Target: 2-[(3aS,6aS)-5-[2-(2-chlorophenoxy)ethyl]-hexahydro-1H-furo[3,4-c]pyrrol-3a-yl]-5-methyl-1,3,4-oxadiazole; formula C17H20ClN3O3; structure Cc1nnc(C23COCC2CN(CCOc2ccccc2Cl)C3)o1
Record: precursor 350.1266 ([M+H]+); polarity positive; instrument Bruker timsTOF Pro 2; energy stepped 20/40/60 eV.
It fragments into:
strong (>30%): 350.1274 [C17H21ClN3O3+]
medium (5-30%): 222.1245 [C11H16N3O2+] 165.0663 [C8H9N2O2+] 150.0667 [C7H8N3O+] 81.0343 [C5H5O+]
weak (<5%): 167.0820 [C8H11N2O2+] 166.0755 139.0877 [C7H11N2O+] 137.0713 [C7H9N2O+] 135.0559 [C7H7N2O+] 124.0638 72.0818 [C4H10N+]
CCS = 179.5
